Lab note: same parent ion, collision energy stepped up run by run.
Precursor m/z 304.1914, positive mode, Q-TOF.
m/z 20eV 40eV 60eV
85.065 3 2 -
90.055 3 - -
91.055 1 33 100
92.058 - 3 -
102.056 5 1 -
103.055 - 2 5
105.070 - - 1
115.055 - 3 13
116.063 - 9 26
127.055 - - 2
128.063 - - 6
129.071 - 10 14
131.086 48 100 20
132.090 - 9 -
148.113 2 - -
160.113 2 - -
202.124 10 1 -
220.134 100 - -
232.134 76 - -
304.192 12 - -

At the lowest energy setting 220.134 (C13H18NO2+) is the base peak; at the highest, 91.055 (C7H7+) is.
Adduct	[M+H]+
Fragments	232.134 C14H18NO2+, 220.134 C13H18NO2+, 202.124 C13H16NO+, 131.086 C10H11+, 129.071 C10H9+, 116.063 C9H8+, 115.055 C9H7+, 91.055 C7H7+
Formula	C18H25NO3
Smiles	O=C(CCOC1CCOCC1)NC1CC(c2ccccc2)C1
